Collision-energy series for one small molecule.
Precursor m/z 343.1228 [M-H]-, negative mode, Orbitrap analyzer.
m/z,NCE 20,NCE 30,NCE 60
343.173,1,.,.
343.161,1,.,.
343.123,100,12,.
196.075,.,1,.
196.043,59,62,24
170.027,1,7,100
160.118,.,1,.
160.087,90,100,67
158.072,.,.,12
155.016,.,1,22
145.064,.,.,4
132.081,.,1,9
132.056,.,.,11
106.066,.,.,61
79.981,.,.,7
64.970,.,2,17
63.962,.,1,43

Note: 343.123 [C17H19N4O2S-] is the top peak at low CE, replaced by 170.027 [C7H8NO2S-] once the energy is high.
Annotated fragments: 170.027 C7H8NO2S-, 158.072 C9H8N3-, 155.016 C7H7O2S-, 132.056 C7H6N3-, 64.970 HO2S-, 63.962 O2S-. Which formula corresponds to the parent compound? C17H20N4O2S. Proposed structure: Cc1cccc(S(=O)(=O)NCCCc2cnc3cc(C)nn3c2)c1.
